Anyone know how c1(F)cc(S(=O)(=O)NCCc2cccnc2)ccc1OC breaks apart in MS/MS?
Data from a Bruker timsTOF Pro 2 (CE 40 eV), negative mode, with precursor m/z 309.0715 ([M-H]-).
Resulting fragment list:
92.0506 ... 100.0 C6H6N-, 110.0180 ... 23.6 C6H3FO-, 125.0282 ... 65.3, 125.0412 ... 19.9 C7H6FO-, 126.0121 ... 28.2, 173.9797 ... 21.9, 188.9894 ... 30.8, 189.0016 ... 27.9, 201.9978 ... 8.8 C7H5FNO3S-, 204.0139 ... 16.8 C7H7FNO3S-
CCS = 179.8
